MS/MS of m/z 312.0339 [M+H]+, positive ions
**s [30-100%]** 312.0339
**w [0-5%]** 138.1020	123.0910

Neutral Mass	311.0269
Formula	C12H14BrN3O2
Precursor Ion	C12H15BrN3O2+
Smiles	CCn1nc(C)c(NC(=O)c2ccc(Br)o2)c1C
Instrument	Orbitrap ID-X
Collision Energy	NCE 15%
